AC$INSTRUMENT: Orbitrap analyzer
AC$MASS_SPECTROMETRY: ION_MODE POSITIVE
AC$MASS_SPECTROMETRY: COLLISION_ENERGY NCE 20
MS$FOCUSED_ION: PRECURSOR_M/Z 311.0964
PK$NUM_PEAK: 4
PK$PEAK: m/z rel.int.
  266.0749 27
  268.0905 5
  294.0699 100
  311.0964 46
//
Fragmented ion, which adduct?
[M+H]+
Theoretical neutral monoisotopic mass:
310.0888
Formulas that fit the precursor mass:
C16H14N4OS (+0.9 ppm), C13H15FN4O2S (-2.7 ppm), C8H18F3N2O5P (-4.6 ppm); 29 CHNOPSFCl formulas within 5 ppm
Candidate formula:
C16H14N4OS
Which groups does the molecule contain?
amide; nitrile; thioether; pyridine
What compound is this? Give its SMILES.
N#Cc1c(SCC(N)=O)nc2c(c1-c1cccnc1)CCC2
Substance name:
2-{[3-cyano-4-(3-pyridinyl)-6,7-dihydro-5H-cyclopenta[b]pyridin-2-yl]sulfanyl}acetamide
